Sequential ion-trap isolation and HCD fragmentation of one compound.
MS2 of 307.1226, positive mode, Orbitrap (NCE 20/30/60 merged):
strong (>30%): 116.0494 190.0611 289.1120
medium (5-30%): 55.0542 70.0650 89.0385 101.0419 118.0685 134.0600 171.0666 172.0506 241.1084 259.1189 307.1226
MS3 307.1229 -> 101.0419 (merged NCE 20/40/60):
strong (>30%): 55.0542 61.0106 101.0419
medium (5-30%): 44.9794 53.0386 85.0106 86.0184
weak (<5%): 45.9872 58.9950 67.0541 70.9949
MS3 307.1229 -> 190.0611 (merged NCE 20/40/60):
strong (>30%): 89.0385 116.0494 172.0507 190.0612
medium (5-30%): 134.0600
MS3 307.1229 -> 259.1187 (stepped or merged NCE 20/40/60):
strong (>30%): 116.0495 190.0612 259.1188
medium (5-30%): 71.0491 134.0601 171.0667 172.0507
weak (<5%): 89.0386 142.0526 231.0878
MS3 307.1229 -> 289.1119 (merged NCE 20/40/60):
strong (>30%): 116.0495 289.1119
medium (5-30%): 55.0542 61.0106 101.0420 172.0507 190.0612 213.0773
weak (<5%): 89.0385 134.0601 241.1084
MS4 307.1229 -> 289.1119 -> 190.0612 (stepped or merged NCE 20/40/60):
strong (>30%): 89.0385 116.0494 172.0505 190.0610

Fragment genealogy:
C14H19N4O2S+ -(C9H10N4O2)-> C5H9S+
C14H19N4O2S+ -(CH4S)-> C13H15N4O2+
C14H19N4O2S+ -(H2O)-> C14H17N4OS+
{"adduct": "[M+H]+", "formula": "C14H18N4O2S", "smiles": "CSCCC(CO)NC(=O)c1cc(-c2ccccn2)n[nH]1"}
